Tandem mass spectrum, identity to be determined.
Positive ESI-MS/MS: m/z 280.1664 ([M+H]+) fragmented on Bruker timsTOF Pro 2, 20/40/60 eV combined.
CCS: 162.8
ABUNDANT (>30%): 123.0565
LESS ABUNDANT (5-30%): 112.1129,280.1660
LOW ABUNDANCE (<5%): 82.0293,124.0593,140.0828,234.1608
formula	C14H21N3O3
rdbe	6
smiles	O=C(O)C1(NC(=O)c2cnn(C)c2C)CCCCCC1
name	1-(1,5-dimethyl-1H-pyrazole-4-amido)cycloheptane-1-carboxylic acid
